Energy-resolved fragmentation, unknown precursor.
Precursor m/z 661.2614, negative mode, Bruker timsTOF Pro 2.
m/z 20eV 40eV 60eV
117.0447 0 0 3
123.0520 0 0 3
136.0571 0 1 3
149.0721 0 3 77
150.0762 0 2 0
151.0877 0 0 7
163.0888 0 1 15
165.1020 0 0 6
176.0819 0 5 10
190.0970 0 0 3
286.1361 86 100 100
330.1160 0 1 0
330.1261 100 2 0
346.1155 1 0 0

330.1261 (C17H17FN3O3-) rules the low-energy spectrum, and 286.1361 (C16H17FN3O-) rules the high-energy one.
adduct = [2M-H]-
fragments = 330.1261 C17H17FN3O3-; 286.1361 C16H17FN3O-; 149.0721 C8H9N2O-
formula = C17H18FN3O3
smiles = COCc1ncc2c(n1)CCN(C(C(=O)O)c1ccc(F)cc1)C2
